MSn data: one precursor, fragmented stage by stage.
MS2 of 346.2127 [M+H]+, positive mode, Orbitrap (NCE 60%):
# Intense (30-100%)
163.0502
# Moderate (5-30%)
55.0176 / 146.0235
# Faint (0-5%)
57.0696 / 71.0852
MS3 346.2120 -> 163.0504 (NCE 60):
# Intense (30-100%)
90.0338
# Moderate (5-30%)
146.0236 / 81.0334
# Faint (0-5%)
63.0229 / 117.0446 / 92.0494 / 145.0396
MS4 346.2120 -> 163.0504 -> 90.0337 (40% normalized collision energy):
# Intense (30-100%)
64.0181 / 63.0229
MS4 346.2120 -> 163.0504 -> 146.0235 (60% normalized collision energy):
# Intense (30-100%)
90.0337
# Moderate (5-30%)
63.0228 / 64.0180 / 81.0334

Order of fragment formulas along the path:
C19H28N3O3+ -(C11H21NO)-> C8H7N2O2+ -(H3N)-> C8H4NO2+
{"formula": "C19H27N3O3", "smiles": "CCCCC(CC)CNC(=O)CCn1c(=O)[nH]c2ccccc2c1=O"}
